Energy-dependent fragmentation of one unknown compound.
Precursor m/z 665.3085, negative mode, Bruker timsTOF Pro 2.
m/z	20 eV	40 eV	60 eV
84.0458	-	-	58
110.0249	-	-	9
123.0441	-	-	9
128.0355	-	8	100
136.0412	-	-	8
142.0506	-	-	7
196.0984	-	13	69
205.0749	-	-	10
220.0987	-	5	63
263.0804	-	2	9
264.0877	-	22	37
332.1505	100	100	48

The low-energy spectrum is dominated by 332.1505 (C18H22NO5-), the high-energy spectrum by 128.0355 (C5H6NO3-).
Question: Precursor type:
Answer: [2M-H]-
Question: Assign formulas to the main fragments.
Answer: 332.1505 C18H22NO5-; 264.0877 C13H14NO5-; 220.0987 C12H14NO3-; 128.0355 C5H6NO3-; 84.0458 C4H6NO-
Question: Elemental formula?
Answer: C18H23NO5
Question: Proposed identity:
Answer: 2-({[2-(cyclopentyloxy)-3-methoxyphenyl]methyl}carbamoyl)cyclopropane-1-carboxylic acid
Question: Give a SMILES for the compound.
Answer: COc1cccc(CNC(=O)C2CC2C(=O)O)c1OC1CCCC1
